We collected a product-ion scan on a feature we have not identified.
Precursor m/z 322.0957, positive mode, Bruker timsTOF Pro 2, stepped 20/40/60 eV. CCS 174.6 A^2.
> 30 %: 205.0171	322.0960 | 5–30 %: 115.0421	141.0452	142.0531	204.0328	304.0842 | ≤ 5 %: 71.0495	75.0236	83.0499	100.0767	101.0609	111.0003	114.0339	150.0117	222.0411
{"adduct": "[M+H]+", "neutral_mass": "321.0880", "precursor_ion": "C15H17ClN3O3+", "fragments": "304.0842 C15H15ClN3O2+; 205.0171 C10H6ClN2O+; 204.0328 C10H7ClN3+; 142.0531 C9H6N2+; 141.0452 C9H5N2+; 101.0609 C5H9O2+", "neutral_losses": "H2O (water) to 304.0842", "formula": "C15H16ClN3O3", "rdbe": "9", "groups": "amide; alcohol; benzene ring; pyrazole; aryl chloride", "smiles": "O=C(NC1(CO)CCOC1)c1ccn(-c2ccc(Cl)cc2)n1"}
